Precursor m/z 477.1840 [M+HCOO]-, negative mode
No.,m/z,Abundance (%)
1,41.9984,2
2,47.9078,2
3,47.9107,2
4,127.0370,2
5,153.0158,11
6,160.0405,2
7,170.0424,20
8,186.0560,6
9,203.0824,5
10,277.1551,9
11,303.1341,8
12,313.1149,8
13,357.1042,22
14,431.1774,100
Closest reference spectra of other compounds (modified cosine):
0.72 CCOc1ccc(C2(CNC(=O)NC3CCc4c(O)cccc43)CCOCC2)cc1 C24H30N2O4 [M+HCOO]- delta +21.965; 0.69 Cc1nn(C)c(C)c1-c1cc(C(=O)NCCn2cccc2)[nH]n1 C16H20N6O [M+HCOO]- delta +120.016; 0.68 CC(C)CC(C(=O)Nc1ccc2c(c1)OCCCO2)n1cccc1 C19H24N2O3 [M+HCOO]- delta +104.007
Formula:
C23H26F2N2O4
Which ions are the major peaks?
431.1774 C23H25F2N2O4-, 170.0424 C8H6F2NO-, 153.0158 C8H3F2O-
Which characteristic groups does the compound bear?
ester, amide, benzene ring, aryl fluoride
Predicted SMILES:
CC(NC(=O)Cc1cc(F)cc(F)c1)C(=O)NC(C(=O)OC(C)(C)C)c1ccccc1
What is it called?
dapt
Instrument:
Orbitrap ID-X
Collision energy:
NCE 20
